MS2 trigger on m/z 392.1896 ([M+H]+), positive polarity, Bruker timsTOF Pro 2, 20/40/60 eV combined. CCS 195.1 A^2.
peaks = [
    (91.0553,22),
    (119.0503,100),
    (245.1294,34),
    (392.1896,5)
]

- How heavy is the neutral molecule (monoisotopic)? 391.1820
- Which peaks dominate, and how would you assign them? 245.1294 C14H17N2O2+
- What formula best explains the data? C19H23F2N5O2
- Structure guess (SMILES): Cc1ccc(C(=O)NC2CCN(C(=O)Nc3cnn(CC(F)F)c3)CC2)cc1
